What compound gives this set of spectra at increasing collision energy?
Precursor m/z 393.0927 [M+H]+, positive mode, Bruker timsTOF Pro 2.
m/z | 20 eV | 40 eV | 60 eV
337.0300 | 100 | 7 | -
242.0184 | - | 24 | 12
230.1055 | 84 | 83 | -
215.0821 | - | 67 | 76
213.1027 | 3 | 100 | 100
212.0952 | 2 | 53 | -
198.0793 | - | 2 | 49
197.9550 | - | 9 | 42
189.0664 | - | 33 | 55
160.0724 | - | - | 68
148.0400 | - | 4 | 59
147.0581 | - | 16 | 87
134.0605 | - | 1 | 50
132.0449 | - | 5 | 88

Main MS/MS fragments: 337.0300 C13H14BrN4O2+, 242.0184 C10H13BrNO+, 197.9550 C7H5BrNO+. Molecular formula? C17H21BrN4O2. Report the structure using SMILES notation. CC1(C)CN(C(=O)c2cn(C(C)(C)C)nn2)c2ccc(Br)cc2O1.
